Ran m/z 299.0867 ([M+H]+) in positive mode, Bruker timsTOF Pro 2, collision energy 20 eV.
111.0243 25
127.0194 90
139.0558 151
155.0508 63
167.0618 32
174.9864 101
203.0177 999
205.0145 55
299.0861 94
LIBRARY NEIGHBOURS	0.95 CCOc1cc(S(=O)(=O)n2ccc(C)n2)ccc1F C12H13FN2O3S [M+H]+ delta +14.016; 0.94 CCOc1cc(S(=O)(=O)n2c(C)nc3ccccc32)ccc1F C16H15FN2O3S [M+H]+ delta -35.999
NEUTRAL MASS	298.0787
FORMULA	C13H15FN2O3S
SMILES	CCOc1cc(S(=O)(=O)n2nc(C)cc2C)ccc1F
